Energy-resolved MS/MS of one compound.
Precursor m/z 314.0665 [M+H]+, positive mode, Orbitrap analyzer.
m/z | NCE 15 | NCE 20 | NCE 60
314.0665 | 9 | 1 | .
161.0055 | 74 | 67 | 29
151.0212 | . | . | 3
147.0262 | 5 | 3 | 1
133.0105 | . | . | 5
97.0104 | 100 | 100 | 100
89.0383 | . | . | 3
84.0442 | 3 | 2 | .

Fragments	161.0055 C9H5OS+; 97.0104 C5H5S+
Formula	C17H15NOS2
Smiles	c1(CN(C(=O)c2cc3ccccc3s2)C2CC2)ccsc1
